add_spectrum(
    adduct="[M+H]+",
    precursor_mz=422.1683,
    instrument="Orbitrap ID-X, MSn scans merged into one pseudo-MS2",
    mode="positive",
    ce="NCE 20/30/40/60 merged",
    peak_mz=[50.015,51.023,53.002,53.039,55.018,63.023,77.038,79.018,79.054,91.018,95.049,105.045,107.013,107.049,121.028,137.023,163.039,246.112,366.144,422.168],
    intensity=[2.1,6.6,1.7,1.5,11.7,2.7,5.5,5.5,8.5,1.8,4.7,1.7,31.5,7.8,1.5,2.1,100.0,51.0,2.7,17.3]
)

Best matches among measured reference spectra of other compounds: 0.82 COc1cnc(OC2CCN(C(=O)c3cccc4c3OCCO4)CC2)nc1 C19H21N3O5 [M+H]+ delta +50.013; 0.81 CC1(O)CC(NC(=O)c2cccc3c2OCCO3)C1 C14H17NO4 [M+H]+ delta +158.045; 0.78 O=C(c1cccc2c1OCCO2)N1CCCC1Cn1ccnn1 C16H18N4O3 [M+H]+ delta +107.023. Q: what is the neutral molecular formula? C21H22F3N3O3. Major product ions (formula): 246.112 C14H16NO3+, 163.039 C9H7O3+, 107.013 C6H3O2+, 79.054 C6H7+, 55.018 C3H3O+. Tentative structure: CN(c1ncccc1C(F)(F)F)C1CCCN(C(=O)c2cccc3c2OCCO3)C1.
